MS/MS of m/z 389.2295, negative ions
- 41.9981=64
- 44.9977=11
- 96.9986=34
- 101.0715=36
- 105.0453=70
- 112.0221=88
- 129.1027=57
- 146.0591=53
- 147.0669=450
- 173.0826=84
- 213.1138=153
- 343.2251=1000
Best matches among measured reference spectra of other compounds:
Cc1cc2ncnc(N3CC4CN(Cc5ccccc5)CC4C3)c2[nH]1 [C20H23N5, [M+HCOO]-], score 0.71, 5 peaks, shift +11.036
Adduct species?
[M+HCOO]-
So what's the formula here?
C18H28N6O
For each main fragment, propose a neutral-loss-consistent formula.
343.2251 C18H27N6O-; 213.1138 C12H13N4-; 173.0826 C9H9N4-; 147.0669 C7H7N4-; 105.0453 C6H5N2-
Motif-indicating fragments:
41.9981 = cyanate
Output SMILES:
CCN(CC)CC(=O)NCC1CC(Nc2ncnc3cc(C)[nH]c23)C1
Instrument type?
Orbitrap ID-X
Energy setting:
merged NCE 15/20/60
